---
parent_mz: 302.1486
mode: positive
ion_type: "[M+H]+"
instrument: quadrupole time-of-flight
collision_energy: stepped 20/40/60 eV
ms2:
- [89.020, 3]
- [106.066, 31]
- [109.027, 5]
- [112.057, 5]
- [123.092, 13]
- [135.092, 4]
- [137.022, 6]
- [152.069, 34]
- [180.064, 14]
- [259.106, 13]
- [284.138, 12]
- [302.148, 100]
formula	C14H18F3N3O
smiles	Cc1cccnc1CNC(=O)C1CN(C)CC1C(F)(F)F
